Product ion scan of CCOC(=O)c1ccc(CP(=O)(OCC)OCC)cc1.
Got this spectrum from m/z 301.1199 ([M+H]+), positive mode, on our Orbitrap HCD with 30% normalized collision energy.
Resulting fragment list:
91.0541 3 C7H7+
119.0855 5 C9H11+
135.0442 2 C8H7O2+
173.0364 12
199.0156 100
201.0676 2 C9H14O3P+
217.0263 68
227.0471 13 C10H12O4P+
245.0576 21 C10H14O5P+
273.0891 3 C12H18O5P+
